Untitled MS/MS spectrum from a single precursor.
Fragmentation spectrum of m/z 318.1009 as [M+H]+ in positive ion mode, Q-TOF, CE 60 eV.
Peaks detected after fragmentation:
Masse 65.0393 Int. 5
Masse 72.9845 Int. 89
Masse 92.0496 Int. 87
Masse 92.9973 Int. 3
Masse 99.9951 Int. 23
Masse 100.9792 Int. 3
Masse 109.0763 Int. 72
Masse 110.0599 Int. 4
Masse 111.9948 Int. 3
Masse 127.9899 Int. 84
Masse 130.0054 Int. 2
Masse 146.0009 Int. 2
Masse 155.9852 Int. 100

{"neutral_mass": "317.0931", "fragments": "155.9852 C6H3ClNO2+; 127.9899 C5H3ClNO+; 109.0763 C6H9N2+; 99.9951 C4H3ClN+; 92.0496 C6H6N+", "formula": "C16H16ClN3O2", "groups": "amide, pyridine, aryl chloride", "smiles": "Cc1ccnc(NC(=O)c2cnc(OCC3CC3)c(Cl)c2)c1"}
